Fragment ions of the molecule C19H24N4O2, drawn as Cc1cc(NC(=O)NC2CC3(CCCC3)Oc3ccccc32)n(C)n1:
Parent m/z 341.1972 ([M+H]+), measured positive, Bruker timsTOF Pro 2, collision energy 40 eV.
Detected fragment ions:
+++ (30-100%) at m/z 112.087, 138.066.
++ (5-30%) at m/z 107.050, 187.112, 145.065, 97.064, 95.061.
+ (0-5%) at m/z 119.050, 131.049, 133.065.
Collision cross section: 184.6
